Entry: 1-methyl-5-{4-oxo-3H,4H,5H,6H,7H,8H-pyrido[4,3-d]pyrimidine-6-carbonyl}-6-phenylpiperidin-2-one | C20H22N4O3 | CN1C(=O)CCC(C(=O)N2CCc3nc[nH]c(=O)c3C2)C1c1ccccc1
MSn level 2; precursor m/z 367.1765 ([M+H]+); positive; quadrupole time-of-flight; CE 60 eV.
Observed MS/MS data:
91.055 62
115.055 51
117.070 38
120.081 57
123.056 42
129.070 45
143.050 84
151.051 100
CCS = 190.0
